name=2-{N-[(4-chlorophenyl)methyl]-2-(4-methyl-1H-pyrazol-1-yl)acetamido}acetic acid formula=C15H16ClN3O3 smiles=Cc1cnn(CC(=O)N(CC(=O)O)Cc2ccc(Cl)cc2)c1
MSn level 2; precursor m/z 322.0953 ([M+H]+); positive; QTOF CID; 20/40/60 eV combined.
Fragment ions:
Intense [>30%]: [125.0159 [C7H6Cl+]]
Moderate [5-30%]: [89.0387 [C7H5+] / 150.0557 / 322.0954 [C15H17ClN3O3+]]
Faint [<5%]: [95.0609 [C5H7N2+] / 99.0000 / 219.0686 / 276.0897 [C14H15ClN3O+]]
CCS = 174.6
